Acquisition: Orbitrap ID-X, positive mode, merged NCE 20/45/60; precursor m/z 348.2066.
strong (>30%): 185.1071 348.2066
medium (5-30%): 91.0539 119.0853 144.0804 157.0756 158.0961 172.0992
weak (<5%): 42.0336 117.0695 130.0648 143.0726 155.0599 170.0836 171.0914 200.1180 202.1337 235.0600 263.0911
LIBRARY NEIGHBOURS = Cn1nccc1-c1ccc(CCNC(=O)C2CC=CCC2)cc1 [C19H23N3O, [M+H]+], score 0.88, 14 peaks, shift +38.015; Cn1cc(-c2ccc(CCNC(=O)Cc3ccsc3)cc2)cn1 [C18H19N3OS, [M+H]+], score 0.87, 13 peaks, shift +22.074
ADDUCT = [M+H]+
CANDIDATE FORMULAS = C14H29N5O3S (+0.6 ppm), C14H26F5N3O (-0.8 ppm), C22H25N3O (-1.3 ppm), C11H27F2N5O5 (+3.7 ppm), C19H26FN3O2 (-4.6 ppm); 12 CHNOPSFCl formulas within 5 ppm
FORMULA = C22H25N3O
PRECURSOR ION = C22H26N3O+
FRAGMENTS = 185.1071 C12H13N2+, 172.0992 C11H12N2+, 144.0804 C10H10N+, 119.0853 C9H11+, 91.0539 C7H7+
SMILES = CCC(C(=O)NCCc1ccc(-c2ccnn2C)cc1)c1ccccc1
